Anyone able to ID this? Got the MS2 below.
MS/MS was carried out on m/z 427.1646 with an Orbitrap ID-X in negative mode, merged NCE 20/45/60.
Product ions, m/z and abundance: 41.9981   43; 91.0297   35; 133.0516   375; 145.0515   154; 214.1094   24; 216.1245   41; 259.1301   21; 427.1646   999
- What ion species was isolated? [M-H]-
- Theoretical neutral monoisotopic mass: 428.1728
- Composition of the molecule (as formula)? C21H25ClN6O2
- Anyone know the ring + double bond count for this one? 12
- Groups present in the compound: amide; alcohol; primary amine; benzene ring; piperidine; pyrimidine; aryl chloride
- Compound: capivasertib
- Structure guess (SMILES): NC1(C(=O)NC(CCO)c2ccc(Cl)cc2)CCN(c2ncnc3[nH]ccc23)CC1
